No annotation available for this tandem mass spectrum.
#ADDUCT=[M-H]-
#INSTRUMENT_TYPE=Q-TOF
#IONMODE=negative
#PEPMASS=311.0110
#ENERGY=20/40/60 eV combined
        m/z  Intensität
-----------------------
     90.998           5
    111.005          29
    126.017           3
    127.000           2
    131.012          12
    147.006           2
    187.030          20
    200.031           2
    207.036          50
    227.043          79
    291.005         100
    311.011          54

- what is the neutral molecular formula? C13H7F3N2O2S
- SMILES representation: N#Cc1cccc(NS(=O)(=O)c2c(F)cc(F)cc2F)c1
